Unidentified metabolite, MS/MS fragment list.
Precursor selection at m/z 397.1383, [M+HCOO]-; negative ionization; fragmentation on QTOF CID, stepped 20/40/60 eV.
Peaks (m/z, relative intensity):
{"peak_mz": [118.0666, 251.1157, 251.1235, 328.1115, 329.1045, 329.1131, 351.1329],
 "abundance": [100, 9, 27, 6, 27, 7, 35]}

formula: C18H19F3N2O2
smiles: c1cc(COCC(F)(F)F)ccc1CNC(=O)NCc1ccccc1
